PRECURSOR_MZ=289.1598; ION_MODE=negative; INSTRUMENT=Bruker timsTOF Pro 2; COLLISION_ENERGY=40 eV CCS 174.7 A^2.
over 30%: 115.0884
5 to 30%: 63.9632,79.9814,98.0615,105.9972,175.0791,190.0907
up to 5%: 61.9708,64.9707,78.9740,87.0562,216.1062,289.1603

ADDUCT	[M-H]-
PRECURSOR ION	C13H25N2O3S-
FRAGMENTS	190.0907 C8H16NO2S-, 115.0884 C5H11N2O-, 63.9632 O2S-
FORMULA	C13H26N2O3S
SMILES	CC(NS(=O)(=O)CCC1CCCCC1)C(=O)NCC
